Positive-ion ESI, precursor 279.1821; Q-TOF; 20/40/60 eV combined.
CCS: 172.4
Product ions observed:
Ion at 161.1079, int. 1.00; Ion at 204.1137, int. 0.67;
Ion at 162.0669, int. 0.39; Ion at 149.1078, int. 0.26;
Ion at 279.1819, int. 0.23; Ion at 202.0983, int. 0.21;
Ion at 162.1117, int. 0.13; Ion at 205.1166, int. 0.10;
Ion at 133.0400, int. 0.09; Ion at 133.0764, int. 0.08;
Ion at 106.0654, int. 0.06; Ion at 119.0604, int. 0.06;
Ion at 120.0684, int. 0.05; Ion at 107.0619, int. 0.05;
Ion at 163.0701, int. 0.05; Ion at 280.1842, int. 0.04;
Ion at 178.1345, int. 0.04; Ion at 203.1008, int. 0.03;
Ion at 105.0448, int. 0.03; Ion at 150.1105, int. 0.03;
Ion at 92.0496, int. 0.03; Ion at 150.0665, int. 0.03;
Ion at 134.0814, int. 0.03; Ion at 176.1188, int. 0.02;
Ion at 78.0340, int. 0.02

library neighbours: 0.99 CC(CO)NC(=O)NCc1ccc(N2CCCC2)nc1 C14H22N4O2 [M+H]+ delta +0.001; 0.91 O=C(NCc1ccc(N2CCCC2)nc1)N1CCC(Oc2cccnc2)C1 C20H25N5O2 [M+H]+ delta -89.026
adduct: [M+H]+
candidate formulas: C14H22N4O2 (+2.0 ppm), C11H23FN4O3 (-2.1 ppm), C14H30OS2 (+3.7 ppm), C13H27ClN2O2 (-4.6 ppm), C13H26O6 (+6.8 ppm); 7 CHNOPSFCl formulas within 10 ppm
formula: C14H22N4O2
precursor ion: C14H23N4O2+
fragments: 204.1137 C11H14N3O+, 162.0669 C8H8N3O+, 161.1079 C10H13N2+
rdbe: 6
smiles: CC(O)CNC(=O)NCc1ccc(N2CCCC2)nc1
name: 3-(2-hydroxypropyl)-1-{[6-(pyrrolidin-1-yl)pyridin-3-yl]methyl}urea
